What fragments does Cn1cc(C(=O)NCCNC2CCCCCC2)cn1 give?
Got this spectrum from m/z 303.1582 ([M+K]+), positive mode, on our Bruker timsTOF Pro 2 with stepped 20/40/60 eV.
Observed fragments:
**+++ (>30%)** 192.1137 [C10H14N3O+] / 303.1572 [C14H24KN4O+] / 164.0828 [C8H15KN+] / 138.0667 [C6H8N3O+]
**++ (5-30%)** 95.0240 [C4H3N2O+] / 111.0553 [C5H7N2O+] / 178.0989 [C9H17KN+] / 150.0670 [C7H8N3O+] / 83.0599 [C4H7N2+] / 84.0808 [C5H10N+]
**+ (<5%)** 126.0664 [C5H8N3O+] / 151.0873
CCS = 167.0
